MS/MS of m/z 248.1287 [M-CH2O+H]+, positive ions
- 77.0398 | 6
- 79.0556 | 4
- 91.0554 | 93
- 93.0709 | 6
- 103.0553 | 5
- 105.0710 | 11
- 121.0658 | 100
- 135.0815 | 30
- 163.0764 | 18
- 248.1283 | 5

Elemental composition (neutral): C15H19NO4. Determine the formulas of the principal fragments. 163.0764 C10H11O2+, 135.0815 C9H11O+, 121.0658 C8H9O+, 105.0710 C8H9+, 91.0554 C7H7+. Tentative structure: Cc1ccc(C2OCCCC2C(=O)NCC(=O)O)cc1. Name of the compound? 2-{[2-(4-methylphenyl)oxan-3-yl]formamido}acetic acid. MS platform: Bruker timsTOF Pro 2. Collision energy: 20/40/60 eV combined. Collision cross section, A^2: 150.2.
